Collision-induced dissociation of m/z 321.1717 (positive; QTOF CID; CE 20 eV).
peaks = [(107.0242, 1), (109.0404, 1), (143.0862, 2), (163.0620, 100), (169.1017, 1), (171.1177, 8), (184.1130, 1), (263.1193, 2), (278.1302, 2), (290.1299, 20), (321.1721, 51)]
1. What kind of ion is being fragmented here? [M+H]+
2. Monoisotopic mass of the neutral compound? 320.1637
3. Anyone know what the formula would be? C19H20N4O
4. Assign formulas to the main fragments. 290.1299 C18H16N3O+, 171.1177 C13H15+, 163.0620 C7H7N4O+
5. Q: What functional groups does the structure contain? benzene ring; pyrimidine
6. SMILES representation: CCc1ccc(C2=CCN(c3ncnc4onc(C)c34)CC2)cc1
